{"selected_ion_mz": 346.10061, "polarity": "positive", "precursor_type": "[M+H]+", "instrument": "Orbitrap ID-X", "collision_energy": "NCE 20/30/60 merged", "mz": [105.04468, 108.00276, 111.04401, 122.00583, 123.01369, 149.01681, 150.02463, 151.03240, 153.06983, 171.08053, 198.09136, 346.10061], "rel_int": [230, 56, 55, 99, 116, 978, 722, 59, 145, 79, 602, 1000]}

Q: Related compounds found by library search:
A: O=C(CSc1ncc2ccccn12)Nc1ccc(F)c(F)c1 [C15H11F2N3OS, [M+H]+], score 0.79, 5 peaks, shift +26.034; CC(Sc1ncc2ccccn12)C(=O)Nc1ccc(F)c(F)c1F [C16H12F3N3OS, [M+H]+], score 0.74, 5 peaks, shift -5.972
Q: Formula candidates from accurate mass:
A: C19H17ClFNO2 (+0.4 ppm), C20H15N3OS (-0.7 ppm), C9H15ClF3N7O2 (+1.6 ppm); 44 CHNOPSFCl formulas within 5 ppm
Q: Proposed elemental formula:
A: C20H15N3OS
Q: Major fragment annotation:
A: 198.09136 C13H12NO+; 153.06983 C12H9+; 150.02463 C7H6N2S+; 149.01681 C7H5N2S+; 105.04468 C6H5N2+
Q: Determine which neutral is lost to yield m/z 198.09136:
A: C7H4N2S
Q: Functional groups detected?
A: benzene ring; thiazole
Q: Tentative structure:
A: C(=NNc1nc2ccccc2s1)c1cccc(Oc2ccccc2)c1
